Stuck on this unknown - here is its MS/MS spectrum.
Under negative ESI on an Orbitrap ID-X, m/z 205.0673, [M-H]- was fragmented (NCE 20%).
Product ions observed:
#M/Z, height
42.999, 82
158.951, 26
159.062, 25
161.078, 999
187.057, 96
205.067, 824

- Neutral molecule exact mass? 206.0750
- Determine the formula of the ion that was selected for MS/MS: C10H10BO4-
- Note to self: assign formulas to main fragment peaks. 187.057 C10H8BO3-, 161.078 C9H10BO2-, 42.999 BO2-
- Which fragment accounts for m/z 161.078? C9H10BO2-
- Losses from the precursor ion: H2O (water) to 187.057; CO2 (carbon dioxide) to 161.078
- Deduce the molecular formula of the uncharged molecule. C10H11BO4
- What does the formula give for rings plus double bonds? 6
- Groups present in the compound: carboxylic acid; benzene ring
- 2D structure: O=C(O)CCc1cccc2c1B(O)OC2
